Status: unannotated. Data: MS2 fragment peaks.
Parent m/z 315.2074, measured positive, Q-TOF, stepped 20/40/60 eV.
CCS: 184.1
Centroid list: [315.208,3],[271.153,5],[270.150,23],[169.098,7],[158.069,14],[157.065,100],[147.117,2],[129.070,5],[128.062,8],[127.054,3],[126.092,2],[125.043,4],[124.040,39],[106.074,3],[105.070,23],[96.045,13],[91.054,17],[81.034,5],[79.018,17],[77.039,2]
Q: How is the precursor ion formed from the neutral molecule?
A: [M+H]+
Q: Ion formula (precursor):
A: C19H27N2O2+
Q: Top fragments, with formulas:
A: 270.150 C17H20NO2+, 169.098 C8H13N2O2+, 157.065 C11H9O+, 128.062 C10H8+, 124.040 C6H6NO2+, 105.070 C8H9+, 96.045 C5H6NO+, 79.018 C5H3O+
Q: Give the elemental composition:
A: C19H26N2O2
Q: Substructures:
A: amide, tertiary amine, benzene ring, furan
Q: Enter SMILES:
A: CCCC(C)(NC(=O)c1ccc(CN(C)C)o1)c1ccccc1
